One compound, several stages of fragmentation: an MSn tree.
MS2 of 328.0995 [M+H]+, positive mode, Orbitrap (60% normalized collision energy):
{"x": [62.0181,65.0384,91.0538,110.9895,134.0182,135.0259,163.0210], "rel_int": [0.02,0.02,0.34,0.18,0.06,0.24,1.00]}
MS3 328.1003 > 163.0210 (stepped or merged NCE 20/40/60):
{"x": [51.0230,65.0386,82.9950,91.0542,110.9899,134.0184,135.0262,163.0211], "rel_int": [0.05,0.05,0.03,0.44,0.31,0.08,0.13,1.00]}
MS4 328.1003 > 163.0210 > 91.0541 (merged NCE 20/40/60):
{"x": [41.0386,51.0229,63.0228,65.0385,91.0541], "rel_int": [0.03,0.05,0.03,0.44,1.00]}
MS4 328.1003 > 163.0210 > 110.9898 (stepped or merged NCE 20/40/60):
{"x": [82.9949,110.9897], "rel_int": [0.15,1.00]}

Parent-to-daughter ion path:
C18H18NO3S+ -(C9H11NO2)-> C9H7OS+ -(C2OS)-> C7H7+
C18H18NO3S+ -(C9H11NO2)-> C9H7OS+ -(C4H4)-> C5H3OS+
- Formula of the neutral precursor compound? C18H17NO3S
- Proposed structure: Cc1ccccc1OCC(=O)NCc1ccc(-c2cccs2)o1
